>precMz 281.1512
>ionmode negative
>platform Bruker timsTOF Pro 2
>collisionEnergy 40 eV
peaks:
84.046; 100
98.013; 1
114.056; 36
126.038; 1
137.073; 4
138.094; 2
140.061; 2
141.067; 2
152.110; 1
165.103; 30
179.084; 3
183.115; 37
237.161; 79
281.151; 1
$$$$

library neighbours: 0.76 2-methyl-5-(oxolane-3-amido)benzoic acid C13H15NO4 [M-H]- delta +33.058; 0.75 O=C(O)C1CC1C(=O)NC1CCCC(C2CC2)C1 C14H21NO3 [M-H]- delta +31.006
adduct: [M-H]-
formula: C14H22N2O4
fragments: 237.161 C13H21N2O2-, 183.115 C9H15N2O2-, 84.046 C4H6NO-
neutral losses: CO2 (carbon dioxide) to 237.161
smiles: CC(C)C(C(=O)N1CCC(C(=O)O)C1)N1CCCC1=O
